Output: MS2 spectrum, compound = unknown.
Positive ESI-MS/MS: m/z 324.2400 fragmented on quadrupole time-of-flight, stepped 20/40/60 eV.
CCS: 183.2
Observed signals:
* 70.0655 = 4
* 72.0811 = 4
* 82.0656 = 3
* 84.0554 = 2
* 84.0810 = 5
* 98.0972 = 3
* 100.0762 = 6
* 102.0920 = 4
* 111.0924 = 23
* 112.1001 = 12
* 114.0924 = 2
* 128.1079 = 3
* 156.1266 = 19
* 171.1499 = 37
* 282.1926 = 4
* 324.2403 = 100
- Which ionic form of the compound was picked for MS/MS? [M+H]+
- Fragment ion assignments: 171.1499 C9H19N2O+, 112.1001 C6H12N2+, 111.0924 C6H11N2+, 100.0762 C5H10NO+, 84.0810 C5H10N+
- What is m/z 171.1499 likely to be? C9H19N2O+
- Which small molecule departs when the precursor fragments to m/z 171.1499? C7H11N3O
- Suggest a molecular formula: C16H29N5O2
- Substructure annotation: amide; alcohol; tertiary amine; piperazine; pyrazole
- Name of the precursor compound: 2-[4-(2-hydroxypropyl)-3-methylpiperazin-1-yl]-N-[1-(propan-2-yl)-1H-pyrazol-5-yl]acetamide
- Propose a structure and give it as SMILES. CC(C)n1nccc1NC(=O)CN1CCN(CC(C)O)C(C)C1
